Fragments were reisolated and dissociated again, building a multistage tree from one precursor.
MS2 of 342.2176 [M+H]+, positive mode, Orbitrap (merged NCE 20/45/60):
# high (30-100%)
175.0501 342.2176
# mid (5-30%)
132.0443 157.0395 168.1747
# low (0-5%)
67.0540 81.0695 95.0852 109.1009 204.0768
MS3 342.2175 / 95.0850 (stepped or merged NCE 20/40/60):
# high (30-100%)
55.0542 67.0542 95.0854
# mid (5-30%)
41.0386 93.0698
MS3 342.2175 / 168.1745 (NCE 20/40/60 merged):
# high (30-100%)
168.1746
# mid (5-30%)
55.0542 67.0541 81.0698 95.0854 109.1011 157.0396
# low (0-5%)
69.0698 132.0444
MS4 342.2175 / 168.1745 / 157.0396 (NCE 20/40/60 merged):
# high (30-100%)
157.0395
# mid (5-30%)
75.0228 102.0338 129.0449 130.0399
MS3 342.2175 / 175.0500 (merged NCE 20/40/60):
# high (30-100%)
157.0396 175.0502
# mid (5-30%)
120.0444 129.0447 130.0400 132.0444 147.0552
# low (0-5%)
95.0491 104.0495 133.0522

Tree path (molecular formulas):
C20H28N3O2+, minus C13H17N3O2 gives C7H11+
C20H28N3O2+, minus C9H6N2O2 gives C11H22N+
C20H28N3O2+, minus C11H21N gives C9H7N2O2+
Q: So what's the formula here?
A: C20H27N3O2
Q: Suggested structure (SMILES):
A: O=C1NCc2c(NC(=O)N3CCCC4(CCCCC4)CC3)cccc21
